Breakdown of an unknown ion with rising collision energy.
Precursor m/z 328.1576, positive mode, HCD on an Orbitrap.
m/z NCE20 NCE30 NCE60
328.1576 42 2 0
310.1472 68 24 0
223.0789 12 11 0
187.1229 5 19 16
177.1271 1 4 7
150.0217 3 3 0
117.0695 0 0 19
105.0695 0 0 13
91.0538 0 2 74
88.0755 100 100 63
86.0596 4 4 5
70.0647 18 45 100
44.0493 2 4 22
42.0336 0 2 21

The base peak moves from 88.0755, C4H10NO+, at the lowest energy to 70.0647, C4H8N+, at the highest.
adduct: [M+H]+
fragments: 310.1472 C16H24NO3S+, 223.0789 C12H15O2S+, 117.0695 C9H9+, 105.0695 C8H9+, 91.0538 C7H7+, 88.0755 C4H10NO+, 70.0647 C4H8N+, 44.0493 C2H6N+
formula: C16H25NO4S
smiles: O=S(=O)(c1ccc(C2CCCCC2)cc1)N(CCO)CCO
